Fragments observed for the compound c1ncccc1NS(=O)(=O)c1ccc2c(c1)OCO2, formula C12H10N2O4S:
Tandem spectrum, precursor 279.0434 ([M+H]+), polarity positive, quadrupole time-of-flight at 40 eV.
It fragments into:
Abundant	94.053
Less abundant	67.042,93.045
Low abundance	157.007
CCS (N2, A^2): 162.4
